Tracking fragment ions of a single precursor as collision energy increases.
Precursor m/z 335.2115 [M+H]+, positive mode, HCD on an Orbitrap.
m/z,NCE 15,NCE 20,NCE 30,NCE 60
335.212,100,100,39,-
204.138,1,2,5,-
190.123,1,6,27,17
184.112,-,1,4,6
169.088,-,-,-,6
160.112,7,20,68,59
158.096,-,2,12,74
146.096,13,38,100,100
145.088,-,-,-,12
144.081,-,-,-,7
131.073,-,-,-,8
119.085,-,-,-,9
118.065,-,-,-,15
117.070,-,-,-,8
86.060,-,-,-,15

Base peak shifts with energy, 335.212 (C22H27N2O+) first, then 146.096 (C10H12N+) at the top of the ramp.
- For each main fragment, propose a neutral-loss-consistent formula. 190.123 C12H16NO+, 160.112 C11H14N+, 158.096 C11H12N+, 146.096 C10H12N+, 145.088 C10H11N+, 118.065 C8H8N+, 86.060 C4H8NO+
- Elemental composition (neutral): C22H26N2O
- Inferred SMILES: Cc1c(C)n(CC(O)CN2CCc3ccccc3C2)c2ccccc12
